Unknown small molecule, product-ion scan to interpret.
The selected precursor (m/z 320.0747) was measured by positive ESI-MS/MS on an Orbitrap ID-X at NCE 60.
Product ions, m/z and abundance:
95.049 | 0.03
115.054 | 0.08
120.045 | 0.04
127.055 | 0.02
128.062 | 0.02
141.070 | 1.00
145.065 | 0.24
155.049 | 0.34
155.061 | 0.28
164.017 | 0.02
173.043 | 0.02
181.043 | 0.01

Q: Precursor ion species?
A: [M+H]+
Q: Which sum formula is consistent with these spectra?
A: C19H13NO2S
Q: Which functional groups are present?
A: ketone, thioether, benzene ring
Q: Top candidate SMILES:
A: O=C(CSc1nc2ccccc2o1)c1ccc2ccccc2c1
